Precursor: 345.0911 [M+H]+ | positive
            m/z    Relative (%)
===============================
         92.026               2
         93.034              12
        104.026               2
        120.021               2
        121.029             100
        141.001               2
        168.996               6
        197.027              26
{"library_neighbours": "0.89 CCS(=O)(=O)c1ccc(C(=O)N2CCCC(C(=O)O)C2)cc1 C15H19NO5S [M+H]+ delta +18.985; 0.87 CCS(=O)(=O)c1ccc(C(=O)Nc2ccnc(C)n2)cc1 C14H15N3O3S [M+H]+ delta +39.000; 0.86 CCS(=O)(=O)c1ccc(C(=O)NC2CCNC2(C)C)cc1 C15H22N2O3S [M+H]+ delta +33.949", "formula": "C17H16N2O4S", "rdbe": "11", "groups": "sulfone; methoxy; benzene ring", "smiles": "CCS(=O)(=O)c1ccc(-c2nc(-c3ccccc3OC)no2)cc1", "instrument": "Bruker timsTOF Pro 2", "collision_energy": "40 eV", "ccs": "182.9"}
